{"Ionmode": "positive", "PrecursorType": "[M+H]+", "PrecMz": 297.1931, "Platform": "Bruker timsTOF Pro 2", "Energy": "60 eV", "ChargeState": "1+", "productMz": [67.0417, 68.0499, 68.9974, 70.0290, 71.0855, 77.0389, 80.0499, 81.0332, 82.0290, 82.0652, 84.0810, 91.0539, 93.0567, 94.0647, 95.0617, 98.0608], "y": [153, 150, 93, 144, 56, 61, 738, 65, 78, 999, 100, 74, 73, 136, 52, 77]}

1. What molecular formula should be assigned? C14H24N4O3
2. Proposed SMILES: n1nn(CCC(C)C)cc1C(=O)N1CC(OC)CC1CO
